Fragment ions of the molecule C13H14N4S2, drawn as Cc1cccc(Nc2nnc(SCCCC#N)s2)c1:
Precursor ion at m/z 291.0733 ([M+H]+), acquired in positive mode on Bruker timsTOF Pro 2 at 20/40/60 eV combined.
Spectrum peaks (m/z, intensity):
<77.039, 70> = C6H5+
<79.054, 65> = C6H7+
<91.054, 211> = C7H7+
<106.065, 157> = C7H8N+
<107.073, 76> = C7H9N+
<118.054, 118>
<123.027, 46>
<131.061, 75>
<132.069, 201>
<133.076, 215>
<150.034, 132>
<164.041, 52>
<165.049, 162>
<223.024, 63> = C9H9N3S2+
<224.031, 135> = C9H10N3S2+
<291.074, 999> = C13H15N4S2+
CCS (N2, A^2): 165.8
